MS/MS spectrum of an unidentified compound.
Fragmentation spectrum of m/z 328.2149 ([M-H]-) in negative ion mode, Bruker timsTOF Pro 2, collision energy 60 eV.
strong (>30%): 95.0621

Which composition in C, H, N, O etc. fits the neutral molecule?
C18H27N5O
Structural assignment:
CCCc1cc(C(=O)N2CCCCC2Cn2nc(C)cc2C)[nH]n1
